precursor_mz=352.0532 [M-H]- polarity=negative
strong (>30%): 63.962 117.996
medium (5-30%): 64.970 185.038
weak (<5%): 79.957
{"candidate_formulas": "C15H16ClN3O3S (+1.1 ppm), C13H9F6N3O2 (+1.6 ppm), C19H13FNO3P (-3.5 ppm); 63 CHNOPSFCl formulas within 5 ppm", "formula": "C15H16ClN3O3S", "fragments": "185.038 C7H9N2O2S-, 64.970 HO2S-, 63.962 O2S-", "rdbe": "9", "smiles": "Cc1ccc(Cl)cc1NC(=O)c1c2c(nn1C)CCS(=O)(=O)C2", "instrument": "Orbitrap ID-X", "collision_energy": "45% (normalized)"}
